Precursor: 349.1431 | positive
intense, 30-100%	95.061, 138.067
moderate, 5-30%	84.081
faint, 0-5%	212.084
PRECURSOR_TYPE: [M+H]+. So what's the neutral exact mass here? 348.1353. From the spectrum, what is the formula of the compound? C17H21ClN4O2. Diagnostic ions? 84.081 = tetrahydropyridinium (piperidine type). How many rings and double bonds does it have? 9. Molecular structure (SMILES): Cn1ccnc1CNC(=O)N1CCC(Oc2ccccc2Cl)CC1. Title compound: 4-(2-chlorophenoxy)-N-[(1-methyl-1H-imidazol-2-yl)methyl]piperidine-1-carboxamide. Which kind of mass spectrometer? Bruker timsTOF Pro 2. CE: 40 eV. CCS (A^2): 180.4.
